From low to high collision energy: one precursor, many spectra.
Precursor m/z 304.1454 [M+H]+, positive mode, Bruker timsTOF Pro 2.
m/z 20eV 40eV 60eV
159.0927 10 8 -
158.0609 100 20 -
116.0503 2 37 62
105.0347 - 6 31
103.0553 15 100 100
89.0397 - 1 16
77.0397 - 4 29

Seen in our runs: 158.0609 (C10H8NO+) tops the low-energy scan, 103.0553 (C8H7+) tops the high-energy scan.
Formula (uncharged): C19H17N3O
SMILES: CN(Cc1ccc(C#N)cc1)Cc1ncc(-c2ccccc2)o1
